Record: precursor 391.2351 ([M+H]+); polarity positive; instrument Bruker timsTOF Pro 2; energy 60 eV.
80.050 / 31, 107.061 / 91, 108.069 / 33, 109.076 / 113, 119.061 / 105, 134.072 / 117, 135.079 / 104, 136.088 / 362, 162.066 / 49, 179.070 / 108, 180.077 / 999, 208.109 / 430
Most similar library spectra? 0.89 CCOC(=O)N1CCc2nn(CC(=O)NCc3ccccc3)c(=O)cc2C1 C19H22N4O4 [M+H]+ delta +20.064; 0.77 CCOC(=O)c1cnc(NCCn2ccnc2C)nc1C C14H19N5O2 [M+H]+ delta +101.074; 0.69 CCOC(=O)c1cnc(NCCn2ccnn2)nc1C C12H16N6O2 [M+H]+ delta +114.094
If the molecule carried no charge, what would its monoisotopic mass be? 390.2267
State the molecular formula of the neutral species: C20H30N4O4
Inferred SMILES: CCOC(=O)N1CCc2nn(CC(=O)NC3CCCCCCC3)c(=O)cc2C1
